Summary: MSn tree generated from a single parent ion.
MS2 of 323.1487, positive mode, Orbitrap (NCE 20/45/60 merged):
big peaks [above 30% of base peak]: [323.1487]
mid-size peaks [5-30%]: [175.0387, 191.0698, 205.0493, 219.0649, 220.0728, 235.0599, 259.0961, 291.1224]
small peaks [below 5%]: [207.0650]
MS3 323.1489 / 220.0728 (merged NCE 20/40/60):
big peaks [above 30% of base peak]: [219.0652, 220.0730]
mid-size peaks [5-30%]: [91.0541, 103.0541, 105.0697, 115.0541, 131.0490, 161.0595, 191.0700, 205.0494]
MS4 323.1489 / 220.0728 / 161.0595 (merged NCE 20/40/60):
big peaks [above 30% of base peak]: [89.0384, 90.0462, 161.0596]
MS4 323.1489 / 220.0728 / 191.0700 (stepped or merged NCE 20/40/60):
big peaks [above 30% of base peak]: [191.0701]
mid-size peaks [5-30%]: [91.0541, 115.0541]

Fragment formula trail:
C17H23O6+, minus C5H11O2 gives C12H12O4+, minus C2H3O2 gives C10H9O2+
C17H23O6+, minus C5H11O2 gives C12H12O4+, minus CHO gives C11H11O3+
Name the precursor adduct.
[M+H]+
Determine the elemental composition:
C17H22O6
Which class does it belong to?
Phenylpropanoids and polyketides > Coumarins and derivatives
Biosynthetic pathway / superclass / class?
Shikimates and Phenylpropanoids > Coumarins > Simple coumarins
Name:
6-[(2S)-2-hydroxy-3-methoxy-3-methylbutyl]-5,7-dimethoxychromen-2-one
SMILES:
COc1cc2oc(=O)ccc2c(OC)c1CC(O)C(C)(C)OC
